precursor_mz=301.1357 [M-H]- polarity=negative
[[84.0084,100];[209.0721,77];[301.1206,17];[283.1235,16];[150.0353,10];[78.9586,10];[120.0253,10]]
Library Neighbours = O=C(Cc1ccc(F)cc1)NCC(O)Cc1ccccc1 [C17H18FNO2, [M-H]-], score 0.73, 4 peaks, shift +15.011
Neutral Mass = 302.1431
Formula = C17H19FN2O2
Precursor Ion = C17H18FN2O2-
Groups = alcohol, urea, benzene ring, aryl fluoride
Smiles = O=C(NCc1ccc(F)cc1)NCC(O)Cc1ccccc1
Instrument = Orbitrap ID-X
Collision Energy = NCE 20%
